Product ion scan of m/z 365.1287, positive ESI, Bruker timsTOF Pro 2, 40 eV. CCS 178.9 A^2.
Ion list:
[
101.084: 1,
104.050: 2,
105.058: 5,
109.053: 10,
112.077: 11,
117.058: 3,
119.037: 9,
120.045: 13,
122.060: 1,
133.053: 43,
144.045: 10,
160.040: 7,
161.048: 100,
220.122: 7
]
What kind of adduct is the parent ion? [M+H]+
Formula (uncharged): C16H20N4O4S
Report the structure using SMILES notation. n1cc(S(=O)(=O)N2CC(C(=O)NCCC)Oc3ccccc32)cn1C
What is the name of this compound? 4-[(1-methyl-1H-pyrazol-4-yl)sulfonyl]-N-propyl-3,4-dihydro-2H-1,4-benzoxazine-2-carboxamide
